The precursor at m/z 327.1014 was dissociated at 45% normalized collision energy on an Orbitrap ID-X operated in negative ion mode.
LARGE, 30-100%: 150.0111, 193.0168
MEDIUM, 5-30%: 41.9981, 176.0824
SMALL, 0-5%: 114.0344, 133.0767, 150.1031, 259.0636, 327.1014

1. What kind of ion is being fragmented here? [M-H]-
2. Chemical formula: C17H17ClN4O
3. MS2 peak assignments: 193.0168 C9H6ClN2O-, 176.0824 C9H10N3O-, 150.0111 C8H5ClN-, 41.9981 CNO-
4. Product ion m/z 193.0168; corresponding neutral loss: C8H10N2
5. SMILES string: O=C(c1cc2cc(Cl)ccc2[nH]1)N1CCCCC1c1ncc[nH]1
